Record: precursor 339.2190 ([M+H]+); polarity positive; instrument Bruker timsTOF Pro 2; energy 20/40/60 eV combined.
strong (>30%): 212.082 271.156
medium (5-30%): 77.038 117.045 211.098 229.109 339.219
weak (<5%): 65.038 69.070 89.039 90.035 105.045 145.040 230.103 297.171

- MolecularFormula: C20H26N4O
- Proposed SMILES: O=C(c1nc(C2CC2)n(-c2ccccc2)n1)N(CC1CC1C)C(C)C
- Name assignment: 5-cyclopropyl-N-[(2-methylcyclopropyl)methyl]-1-phenyl-N-(propan-2-yl)-1H-1,2,4-triazole-3-carboxamide
